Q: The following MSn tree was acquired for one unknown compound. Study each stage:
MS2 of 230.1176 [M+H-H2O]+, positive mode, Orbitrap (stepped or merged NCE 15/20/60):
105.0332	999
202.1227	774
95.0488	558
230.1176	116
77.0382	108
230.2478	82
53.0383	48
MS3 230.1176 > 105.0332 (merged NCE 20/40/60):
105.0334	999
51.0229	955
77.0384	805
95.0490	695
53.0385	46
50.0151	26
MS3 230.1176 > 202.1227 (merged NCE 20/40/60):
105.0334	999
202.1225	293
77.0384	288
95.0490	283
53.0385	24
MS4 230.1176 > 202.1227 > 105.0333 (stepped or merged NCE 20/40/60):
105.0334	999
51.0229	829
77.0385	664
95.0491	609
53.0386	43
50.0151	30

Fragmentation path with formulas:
C14H16NO2+ -(C7H11NO)-> C7H5O+
C14H16NO2+ -(CO)-> C13H16NO+ -(C6H11N)-> C7H5O+
Formula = C14H17NO3
Smiles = CC1(C(=O)O)CCCN(C(=O)c2ccccc2)C1
